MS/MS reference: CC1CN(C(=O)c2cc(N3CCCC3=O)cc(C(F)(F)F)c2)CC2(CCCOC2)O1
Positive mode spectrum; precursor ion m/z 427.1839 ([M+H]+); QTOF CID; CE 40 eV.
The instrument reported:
#MZ, rel_int
79.0549, 72
97.0654, 746
228.0641, 112
256.0590, 1000
313.1172, 47
314.1032, 31
325.1182, 21
Ion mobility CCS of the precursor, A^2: 200.5
